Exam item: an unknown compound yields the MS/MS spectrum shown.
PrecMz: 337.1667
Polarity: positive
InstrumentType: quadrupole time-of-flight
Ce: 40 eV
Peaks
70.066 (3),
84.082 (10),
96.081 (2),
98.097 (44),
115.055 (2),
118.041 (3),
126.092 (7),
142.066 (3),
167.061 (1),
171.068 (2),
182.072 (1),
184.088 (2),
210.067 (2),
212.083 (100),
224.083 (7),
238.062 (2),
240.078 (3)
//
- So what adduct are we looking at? [M+H]+
- what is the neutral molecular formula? C19H20N4O2
- Propose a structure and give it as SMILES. CN1CCCC(c2nc(-c3ccc(Oc4ccccc4)nc3)no2)C1
